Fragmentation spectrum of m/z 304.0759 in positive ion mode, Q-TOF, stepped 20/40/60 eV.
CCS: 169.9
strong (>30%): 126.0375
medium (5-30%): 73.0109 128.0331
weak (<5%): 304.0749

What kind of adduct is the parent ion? [M+H]+
Identify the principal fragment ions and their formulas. 126.0375 C6H8NS+
Which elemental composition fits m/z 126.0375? C6H8NS+
What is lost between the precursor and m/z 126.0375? C8H6N2O3
Determine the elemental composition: C14H13N3O3S
How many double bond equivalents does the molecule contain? 10
What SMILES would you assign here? Cc1cnc(C(C)NC(=O)c2cc(-c3ccco3)on2)s1
What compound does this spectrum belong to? 5-(furan-2-yl)-N-[1-(5-methyl-1,3-thiazol-2-yl)ethyl]-1,2-oxazole-3-carboxamide
